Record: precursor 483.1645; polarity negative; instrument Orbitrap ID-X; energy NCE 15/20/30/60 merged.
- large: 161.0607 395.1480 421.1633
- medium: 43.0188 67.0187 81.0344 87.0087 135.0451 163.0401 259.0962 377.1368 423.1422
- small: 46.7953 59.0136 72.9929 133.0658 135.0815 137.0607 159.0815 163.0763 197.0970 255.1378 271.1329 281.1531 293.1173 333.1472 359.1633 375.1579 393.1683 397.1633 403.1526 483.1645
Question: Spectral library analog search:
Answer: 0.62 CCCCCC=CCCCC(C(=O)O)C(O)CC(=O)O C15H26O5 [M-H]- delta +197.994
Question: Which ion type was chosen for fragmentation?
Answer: [M-H]-
Question: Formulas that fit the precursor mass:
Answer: C16H30Cl2N8O5 (+0.3 ppm), C18H20F4N10O2 (+2.3 ppm), C26H28O9 (-3.2 ppm), C24H28ClF3N2O3 (-4.7 ppm), C23H31ClFN2O4P (+4.9 ppm); 177 CHNOPSFCl formulas within 5 ppm
Question: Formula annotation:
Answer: C26H28O9
Question: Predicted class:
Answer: Steroids and steroid derivatives / Steroid lactones
Question: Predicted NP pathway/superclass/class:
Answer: Terpenoids > Triterpenoids
Question: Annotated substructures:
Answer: lactone; ketone; furan; epoxide
Question: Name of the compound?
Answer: Limonin diosphenol
Question: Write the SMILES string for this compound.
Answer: CC1(C)OC2CC(=O)OCC23C1=C(O)C(=O)C1(C)C3CCC2(C)C(c3ccoc3)OC(=O)C3OC321
